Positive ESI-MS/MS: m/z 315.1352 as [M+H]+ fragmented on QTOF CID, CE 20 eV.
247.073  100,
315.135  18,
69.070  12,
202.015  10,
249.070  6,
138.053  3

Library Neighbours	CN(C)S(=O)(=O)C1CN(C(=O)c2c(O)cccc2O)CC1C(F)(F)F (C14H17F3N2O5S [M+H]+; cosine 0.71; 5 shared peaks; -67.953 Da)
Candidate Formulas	C11H24Cl2N4O2 (+0.9 ppm), C12H21F3N2O2S (+1.1 ppm), C15H23O5P (-1.2 ppm), C7H17ClF2N10 (-4.8 ppm), C7H20Cl2N10 (+9.5 ppm); 48 CHNOPSFCl formulas within 10 ppm
Formula	C12H21F3N2O2S
Fragments	247.073 C7H14F3N2O2S+; 202.015 C5H7F3NO2S+; 69.070 C5H9+
Neutral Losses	C5H8 (isoprene (C5H8)) to 247.073
Diagnostic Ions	69.070 = prenyl cation
Groups	tertiary amine; sulfonamide; pyrrolidine; trifluoromethyl; prenyl
Smiles	CC(C)=CCN1CC(C(F)(F)F)C(S(=O)(=O)N(C)C)C1
